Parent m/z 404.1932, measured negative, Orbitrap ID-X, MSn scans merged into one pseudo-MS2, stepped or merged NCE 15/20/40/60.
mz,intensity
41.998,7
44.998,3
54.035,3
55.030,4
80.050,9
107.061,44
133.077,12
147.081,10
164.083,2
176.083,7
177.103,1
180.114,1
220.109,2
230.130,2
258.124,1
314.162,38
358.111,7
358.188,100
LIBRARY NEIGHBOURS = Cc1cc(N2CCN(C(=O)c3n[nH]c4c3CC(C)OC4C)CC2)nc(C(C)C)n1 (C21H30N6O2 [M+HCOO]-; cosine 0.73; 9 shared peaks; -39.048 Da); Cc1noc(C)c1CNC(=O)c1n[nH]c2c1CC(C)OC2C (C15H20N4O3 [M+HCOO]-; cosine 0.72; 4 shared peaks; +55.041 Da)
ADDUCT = [M+HCOO]-
FORMULA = C18H25N5O3
DIAGNOSTIC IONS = 41.998 = cyanate
SMILES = Cc1noc(C2(C)CCN(C(=O)c3n[nH]c4c3CC(C)OC4C)CC2)n1
